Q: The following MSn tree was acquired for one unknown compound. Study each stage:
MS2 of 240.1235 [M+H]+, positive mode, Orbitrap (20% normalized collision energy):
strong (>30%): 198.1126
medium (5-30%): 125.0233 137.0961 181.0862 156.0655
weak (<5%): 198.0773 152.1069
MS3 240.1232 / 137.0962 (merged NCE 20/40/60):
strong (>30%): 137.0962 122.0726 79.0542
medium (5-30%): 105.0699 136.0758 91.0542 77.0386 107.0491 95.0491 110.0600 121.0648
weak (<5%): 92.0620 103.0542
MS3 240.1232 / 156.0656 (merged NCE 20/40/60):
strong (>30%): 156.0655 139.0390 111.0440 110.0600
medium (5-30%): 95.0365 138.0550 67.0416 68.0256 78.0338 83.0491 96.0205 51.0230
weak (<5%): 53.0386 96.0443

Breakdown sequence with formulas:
C12H18NO4+, minus C3H5NO3 gives C9H13O+
C12H18NO4+, minus C5H8O gives C7H10NO3+
{"formula": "C12H17NO4", "name": "Campyrone C", "smiles": "c1(OC)cc(C(NC(C)=O)C(C)C)oc(=O)c1", "reported_from": "Aspergillus niger"}
